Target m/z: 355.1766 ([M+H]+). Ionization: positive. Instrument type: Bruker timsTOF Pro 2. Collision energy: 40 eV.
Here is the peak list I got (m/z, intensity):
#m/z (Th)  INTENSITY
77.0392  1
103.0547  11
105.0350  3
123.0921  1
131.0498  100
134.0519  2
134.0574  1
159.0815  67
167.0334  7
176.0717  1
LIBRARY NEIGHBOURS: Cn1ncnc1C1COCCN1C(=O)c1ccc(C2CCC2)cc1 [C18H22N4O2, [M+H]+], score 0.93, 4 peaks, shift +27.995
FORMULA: C19H22N4O3
FRAGMENTS: 159.0815 C11H11O+; 131.0498 C9H7O+; 103.0547 C8H7+
RDBE: 11
SMILES: O=C(O)c1cn(C2CCN(C(=O)c3ccc(C4CCC4)cc3)CC2)nn1
